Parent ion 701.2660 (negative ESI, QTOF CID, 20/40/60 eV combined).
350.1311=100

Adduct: [2M-H]-
Formula: C20H18FN3O2
